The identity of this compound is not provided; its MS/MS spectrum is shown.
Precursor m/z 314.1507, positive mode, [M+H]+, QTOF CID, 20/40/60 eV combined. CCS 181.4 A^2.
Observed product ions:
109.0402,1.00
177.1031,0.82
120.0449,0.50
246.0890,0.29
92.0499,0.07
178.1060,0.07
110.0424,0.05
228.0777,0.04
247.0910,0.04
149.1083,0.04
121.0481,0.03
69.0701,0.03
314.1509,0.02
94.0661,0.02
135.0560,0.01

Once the [M+H]+ adduct is accounted for, M = 314.1507 - 1.0073 = 313.1434 Da.
The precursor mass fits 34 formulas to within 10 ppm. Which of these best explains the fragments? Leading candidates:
C10H19N9OS +0.3 ppm, 92%
C17H19N3O3 +2.5 ppm, 93%
C11H20N7O2P +5.8 ppm, 84%
Scoring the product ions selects C17H19N3O3 (mass error +2.5 ppm, RDBE 10).
Peak-by-peak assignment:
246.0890 C12H12N3O3+, loss of C5H8
228.0777 C12H10N3O2+, loss of C5H10O
177.1031 C10H13N2O+, loss of C7H7NO2
149.1083 C9H13N2+, loss of C8H7NO3
120.0449 C7H6NO+, loss of C10H14N2O2
109.0402 C5H5N2O+, loss of C12H15NO2
92.0499 C6H6N+, loss of C11H14N2O3
Product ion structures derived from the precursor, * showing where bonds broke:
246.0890 *n1nc(C(=O)Nc2cccc(C(=O)O)c2)cc1C
228.0777 *C(=O)c1cccc(NC(=O)c2cc(C)n(*)n2)c1
177.1031 *C(=O)c1cc(C)n(C(C)C2CC2)n1
149.1083 *c1cc(C)n(C(C)C2CC2)n1
Our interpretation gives 3-[1-(1-cyclopropylethyl)-5-methyl-1H-pyrazole-3-amido]benzoic acid (C17H19N3O3): Cc1cc(C(=O)Nc2cccc(C(=O)O)c2)nn1C(C)C1CC1
